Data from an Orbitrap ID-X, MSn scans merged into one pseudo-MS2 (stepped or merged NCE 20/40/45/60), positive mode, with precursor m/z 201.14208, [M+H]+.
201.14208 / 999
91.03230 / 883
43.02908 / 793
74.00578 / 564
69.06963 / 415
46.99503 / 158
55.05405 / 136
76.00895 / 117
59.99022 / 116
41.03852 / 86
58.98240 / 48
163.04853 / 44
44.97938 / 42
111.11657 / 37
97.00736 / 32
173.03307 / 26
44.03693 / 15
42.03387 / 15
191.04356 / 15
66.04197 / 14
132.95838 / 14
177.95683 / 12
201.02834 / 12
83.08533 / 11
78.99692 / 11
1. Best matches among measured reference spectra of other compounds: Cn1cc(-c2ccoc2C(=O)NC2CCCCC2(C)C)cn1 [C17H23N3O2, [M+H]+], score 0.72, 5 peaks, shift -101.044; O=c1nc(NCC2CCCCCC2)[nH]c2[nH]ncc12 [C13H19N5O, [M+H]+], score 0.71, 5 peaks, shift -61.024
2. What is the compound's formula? C10H20N2S
3. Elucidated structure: CSC1=NC(C)(C)CCC(C)(C)N1
